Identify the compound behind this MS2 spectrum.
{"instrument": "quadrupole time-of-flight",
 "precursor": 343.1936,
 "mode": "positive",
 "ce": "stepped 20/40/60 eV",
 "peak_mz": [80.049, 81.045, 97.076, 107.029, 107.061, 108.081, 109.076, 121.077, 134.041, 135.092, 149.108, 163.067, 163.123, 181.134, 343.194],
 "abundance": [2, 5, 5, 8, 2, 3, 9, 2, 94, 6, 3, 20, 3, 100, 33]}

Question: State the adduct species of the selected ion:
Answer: [M+H]+
Question: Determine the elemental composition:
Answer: C19H23FN4O
Question: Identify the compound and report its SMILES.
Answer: CCn1cc(C2OCCCC2CNCc2ccc(C#N)c(F)c2)cn1
